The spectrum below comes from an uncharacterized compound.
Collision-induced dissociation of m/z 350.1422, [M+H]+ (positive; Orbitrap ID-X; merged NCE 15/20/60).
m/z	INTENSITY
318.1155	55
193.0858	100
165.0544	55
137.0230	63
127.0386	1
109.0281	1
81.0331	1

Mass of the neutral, [M+H]+ basis: 350.1422 - 1.0073 = 349.1349 Da
Formula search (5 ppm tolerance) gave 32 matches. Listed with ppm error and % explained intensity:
C18H23NO4S +0.4 ppm, 100%
C16H25F2NOS2 +1.0 ppm, 100%
C15H24FNO5S -2.9 ppm, 80%
C15H21F2NO6 +3.5 ppm, 80%
C13H18F3N5O3 -3.6 ppm, 80%
Fragment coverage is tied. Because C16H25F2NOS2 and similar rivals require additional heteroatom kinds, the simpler C18H23NO4S is chosen (+0.4 ppm; RDBE 8).
Main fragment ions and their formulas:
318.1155 C17H20NO3S+, loss of methanol (CH4O)
193.0858 C11H13O3+, loss of C7H11NOS
165.0544 C9H9O3+, loss of C9H15NOS
Fragment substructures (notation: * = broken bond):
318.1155 *C(CNC(=O)c1ccc(OCC)c(OCC)c1)c1ccsc1
193.0858 *C(=O)c1ccc(OCC)c(OCC)c1
Answer: C18H23NO4S, CCOc1ccc(C(=O)NCC(OC)c2ccsc2)cc1OCC
Exact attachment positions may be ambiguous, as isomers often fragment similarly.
